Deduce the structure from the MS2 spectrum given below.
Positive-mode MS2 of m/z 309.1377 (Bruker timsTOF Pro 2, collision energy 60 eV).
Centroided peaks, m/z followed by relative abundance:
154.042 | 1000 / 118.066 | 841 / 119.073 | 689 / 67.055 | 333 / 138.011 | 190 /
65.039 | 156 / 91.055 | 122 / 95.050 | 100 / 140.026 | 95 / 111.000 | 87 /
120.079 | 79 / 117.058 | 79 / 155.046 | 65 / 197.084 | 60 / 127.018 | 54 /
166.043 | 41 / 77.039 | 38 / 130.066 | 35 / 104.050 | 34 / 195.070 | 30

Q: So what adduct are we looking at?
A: [M+H]+
Q: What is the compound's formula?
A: C16H21ClN2O2
Q: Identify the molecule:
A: 3-[4-(2-chlorophenyl)piperazine-1-carbonyl]-1-methylcyclobutan-1-ol
Q: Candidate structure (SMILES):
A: CC1(O)CC(C(=O)N2CCN(c3ccccc3Cl)CC2)C1
